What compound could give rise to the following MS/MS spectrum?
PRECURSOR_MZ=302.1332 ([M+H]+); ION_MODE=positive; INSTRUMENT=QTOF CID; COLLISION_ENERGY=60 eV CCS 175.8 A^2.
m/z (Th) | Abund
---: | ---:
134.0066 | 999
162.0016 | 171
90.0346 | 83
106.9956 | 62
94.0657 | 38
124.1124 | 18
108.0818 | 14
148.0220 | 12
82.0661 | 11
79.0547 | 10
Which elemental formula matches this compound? C16H19N3OS. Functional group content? amide; tertiary amine; pyridine; pyrrolidine; thiophene. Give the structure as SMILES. CC1CN(C2CC2)CC1NC(=O)c1cnc2ccsc2c1. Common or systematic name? N-(1-cyclopropyl-4-methylpyrrolidin-3-yl)thieno[3,2-b]pyridine-6-carboxamide.
